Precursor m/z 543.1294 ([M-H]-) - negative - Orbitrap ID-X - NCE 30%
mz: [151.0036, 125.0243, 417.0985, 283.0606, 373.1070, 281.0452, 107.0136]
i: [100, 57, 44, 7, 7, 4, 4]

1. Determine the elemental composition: C30H24O10
2. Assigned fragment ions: 417.0985 C24H17O7-, 373.1070 C23H17O5-, 283.0606 C16H11O5-, 151.0036 C7H3O4-, 125.0243 C6H5O3-
3. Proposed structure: O=C1c2c(O)cc(O)cc2OC(c2ccc(O)cc2)C1c1c(O)cc(O)c2c1OC(c1ccc(O)cc1)C(O)C2
